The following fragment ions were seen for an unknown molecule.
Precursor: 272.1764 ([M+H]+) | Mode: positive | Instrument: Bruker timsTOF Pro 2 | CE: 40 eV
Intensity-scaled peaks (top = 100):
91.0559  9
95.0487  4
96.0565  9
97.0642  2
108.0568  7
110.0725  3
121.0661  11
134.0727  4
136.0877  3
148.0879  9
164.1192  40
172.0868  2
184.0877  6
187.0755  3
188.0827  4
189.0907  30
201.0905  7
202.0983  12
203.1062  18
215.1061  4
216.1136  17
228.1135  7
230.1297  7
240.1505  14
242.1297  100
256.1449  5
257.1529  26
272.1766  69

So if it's [M+H]+, the molecule itself is 272.1764 - 1.0073 = 271.1691 Da.
9 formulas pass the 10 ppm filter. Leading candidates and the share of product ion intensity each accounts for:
C8H23ClFN7 +1.4 ppm, 45%
C13H22FN3O2 -1.8 ppm, 21%
C16H21N3O +2.4 ppm, 83%
C9H18FN9 +8.1 ppm, 14%
C13H25N3OS -10.0 ppm, 12%
C16H21N3O accounts for m/z 240.1505 as C15H18N3+, something the runner-up C8H23ClFN7 cannot do.
Of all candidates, C16H21N3O explains the product ions best (+2.4 ppm, RDBE 8).
Fragments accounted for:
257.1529 C15H19N3O+, loss of a methyl radical (CH3)
242.1297 C14H16N3O+, loss of C2H6
240.1505 C15H18N3+, loss of methanol (CH4O)
216.1136 C12H14N3O+, loss of C4H8
203.1062 C11H13N3O+, loss of C5H9
189.0907 C10H11N3O+, loss of C6H11
164.1192 C9H14N3+, loss of C7H8O
Structural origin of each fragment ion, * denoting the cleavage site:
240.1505 *c1ccccc1Cc1nnc2n1CC(C)(C)CC2
189.0907 *c1nnc(Cc2ccccc2OC)n1*
164.1192 *Cc1nnc2n1CC(C)(C)CC2
Taken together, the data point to COc1ccccc1Cc1nnc2n1CC(C)(C)CC2 (C16H21N3O).
Isomers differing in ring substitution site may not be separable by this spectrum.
